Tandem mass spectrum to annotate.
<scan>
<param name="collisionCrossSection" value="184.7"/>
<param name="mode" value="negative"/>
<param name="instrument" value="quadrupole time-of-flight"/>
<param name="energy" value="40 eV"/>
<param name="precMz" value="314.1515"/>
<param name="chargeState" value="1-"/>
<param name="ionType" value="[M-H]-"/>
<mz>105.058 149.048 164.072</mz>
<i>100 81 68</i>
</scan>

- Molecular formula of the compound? C17H21N3O3
- Translate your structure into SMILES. COC(=O)c1ccc(C)c(NCc2ccc(C(=O)N(C)C)[nH]2)c1
